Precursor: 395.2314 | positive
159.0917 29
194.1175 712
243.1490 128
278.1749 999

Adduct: [M+H]+
Neutral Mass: 394.2256
Candidate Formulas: C19H39ClN2S2 (-0.5 ppm), C14H31ClF4N6 (+1.6 ppm), C14H28F2N8O3 (-2.8 ppm), C24H30N2O3 (-3.9 ppm), C20H34N4S2 (+4.1 ppm); 27 CHNOPSFCl formulas within 5 ppm
Formula: C24H30N2O3
Fragments: 278.1749 C16H24NO3+; 243.1490 C15H19N2O+; 194.1175 C11H16NO2+
Rdbe: 11
Smiles: CCOc1ccc(C(CNC(=O)CC(C)C)c2c[nH]c3ccccc23)cc1OC
Instrument: Orbitrap ID-X
Collision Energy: NCE 15%
